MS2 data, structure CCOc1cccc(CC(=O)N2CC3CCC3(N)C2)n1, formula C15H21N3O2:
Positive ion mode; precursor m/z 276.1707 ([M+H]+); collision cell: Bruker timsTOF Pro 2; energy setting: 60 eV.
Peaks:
 Product m/z    rel. int.
      77.040           11
      79.056            5
      80.051          100
      81.035           17
      81.046            6
      90.035            5
      91.042            3
      91.055            6
      92.051            3
      94.066            3
      96.083            4
     108.045           41
     116.050            3
     135.056            2
     136.040           10
     136.077            6
     143.061            6
     171.056            2
     188.083           11
